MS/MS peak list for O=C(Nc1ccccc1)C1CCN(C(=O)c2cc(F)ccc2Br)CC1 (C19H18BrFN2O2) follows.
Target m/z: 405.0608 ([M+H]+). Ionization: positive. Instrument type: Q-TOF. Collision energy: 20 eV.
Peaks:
STRONG [30-100%]: 284.0090 [C12H12BrFNO+] 312.0031 [C13H12BrFNO2+] 405.0616 [C19H19BrFN2O2+]
MEDIUM [5-30%]: 200.9354 [C7H3BrFO+]
WEAK [0-5%]: 94.0654 [C6H8N+]
